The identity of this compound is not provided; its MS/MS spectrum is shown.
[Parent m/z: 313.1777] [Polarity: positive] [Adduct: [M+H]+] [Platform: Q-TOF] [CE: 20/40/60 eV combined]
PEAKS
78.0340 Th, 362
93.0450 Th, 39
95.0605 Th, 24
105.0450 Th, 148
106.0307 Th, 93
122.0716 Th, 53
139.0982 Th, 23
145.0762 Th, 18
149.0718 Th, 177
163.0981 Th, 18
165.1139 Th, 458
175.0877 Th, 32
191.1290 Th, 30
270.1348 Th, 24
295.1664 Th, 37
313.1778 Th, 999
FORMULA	C16H20N6O
NAME	N,N-dimethyl-4-[4-(pyridine-2-carbonyl)piperazin-1-yl]pyrimidin-2-amine
SMILES	CN(C)c1nccc(N2CCN(C(=O)c3ccccn3)CC2)n1
